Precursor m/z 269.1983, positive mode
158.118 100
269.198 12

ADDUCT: [M+H]+
CANDIDATE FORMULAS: C10H25FN4O3 (-0.2 ppm), C13H24N4O2 (+4.1 ppm), C8H25ClN8 (+7.3 ppm), C8H22F2N8 (-9.4 ppm)
FORMULA: C13H24N4O2
GROUPS: methoxy, tertiary amine, pyrrolidine
SMILES: c1(CN2CC(OC)CC2COC)ncnn1CCC
INSTRUMENT: Bruker timsTOF Pro 2
COLLISION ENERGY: 20 eV
